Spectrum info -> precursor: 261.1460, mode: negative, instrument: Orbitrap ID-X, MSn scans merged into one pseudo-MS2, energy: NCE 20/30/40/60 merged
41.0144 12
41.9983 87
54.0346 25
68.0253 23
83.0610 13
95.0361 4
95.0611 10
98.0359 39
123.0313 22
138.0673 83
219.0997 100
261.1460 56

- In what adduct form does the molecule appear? [M-H]-
- Anyone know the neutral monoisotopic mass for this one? 262.1542
- Which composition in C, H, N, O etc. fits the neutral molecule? C12H18N6O
- Annotate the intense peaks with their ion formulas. 219.0997 C9H11N6O-, 138.0673 C6H8N3O-, 123.0313 C4H3N4O-, 68.0253 C2H2N3-, 41.9983 CNO-
- Are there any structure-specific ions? 41.9983 = cyanate
- Proposed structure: Cc1cc(C(=O)NCc2nncn2C(C)C)n(C)n1
